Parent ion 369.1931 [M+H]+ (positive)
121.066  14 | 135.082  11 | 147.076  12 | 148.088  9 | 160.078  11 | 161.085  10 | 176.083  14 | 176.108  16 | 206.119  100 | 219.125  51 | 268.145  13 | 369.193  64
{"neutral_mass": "368.1848", "candidate_formulas": "C19H29ClN2O3 (-2.3 ppm), C20H24N4O3 (+2.7 ppm), C14H25N8O2P (+5.5 ppm); 58 CHNOPSFCl formulas within 10 ppm", "formula": "C20H24N4O3", "precursor_ion": "C20H25N4O3+", "fragments": "219.125 C11H15N4O+, 206.119 C12H16NO2+, 176.108 C11H14NO+, 176.083 C9H10N3O+, 121.066 C8H9O+", "smiles": "c1(C2CN(Cc3cc(-c4cnn(C)c4C)no3)CCO2)cccc(OC)c1", "instrument": "Bruker timsTOF Pro 2", "collision_energy": "20/40/60 eV combined", "ccs": "201.6"}
